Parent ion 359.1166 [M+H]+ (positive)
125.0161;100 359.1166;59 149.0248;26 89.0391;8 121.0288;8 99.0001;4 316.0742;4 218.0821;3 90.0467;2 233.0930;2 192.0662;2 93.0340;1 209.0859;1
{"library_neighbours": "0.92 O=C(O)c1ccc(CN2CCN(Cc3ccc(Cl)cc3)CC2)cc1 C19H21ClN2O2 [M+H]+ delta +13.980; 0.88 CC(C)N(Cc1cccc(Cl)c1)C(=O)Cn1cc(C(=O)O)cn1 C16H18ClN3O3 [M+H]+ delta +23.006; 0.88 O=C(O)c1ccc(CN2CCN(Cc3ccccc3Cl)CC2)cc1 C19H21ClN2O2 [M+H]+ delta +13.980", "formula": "C19H19ClN2O3", "rdbe": "11", "groups": "carboxylic acid; amide; tertiary amine; benzene ring; piperazine; aryl chloride", "name": "4-{4-[(2-chlorophenyl)methyl]piperazine-1-carbonyl}benzoic acid", "smiles": "O=C(O)c1ccc(C(=O)N2CCN(Cc3ccccc3Cl)CC2)cc1", "instrument": "Bruker timsTOF Pro 2", "collision_energy": "stepped 20/40/60 eV", "ccs": "189.7"}
